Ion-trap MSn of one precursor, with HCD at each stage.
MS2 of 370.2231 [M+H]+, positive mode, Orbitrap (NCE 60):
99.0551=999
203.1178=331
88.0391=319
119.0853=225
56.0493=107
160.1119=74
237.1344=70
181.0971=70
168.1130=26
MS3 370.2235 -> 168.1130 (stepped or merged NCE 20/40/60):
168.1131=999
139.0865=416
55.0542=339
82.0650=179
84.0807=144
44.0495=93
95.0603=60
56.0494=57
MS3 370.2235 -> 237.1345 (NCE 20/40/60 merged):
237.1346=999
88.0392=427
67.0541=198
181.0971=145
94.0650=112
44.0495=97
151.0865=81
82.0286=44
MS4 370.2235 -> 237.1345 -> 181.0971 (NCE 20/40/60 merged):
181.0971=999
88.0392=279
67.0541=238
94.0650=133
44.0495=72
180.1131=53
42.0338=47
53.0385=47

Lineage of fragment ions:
C20H28N5O2+ -(C12H14N2O)-> C8H14N3O+
C20H28N5O2+ -(C9H11N)-> C11H17N4O2+ -(C2H4N2)-> C9H13N2O2+
Formula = C20H27N5O2
Smiles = Cc1noc(C2CCCN(C(=O)NCCN3CCc4ccccc4C3)C2)n1
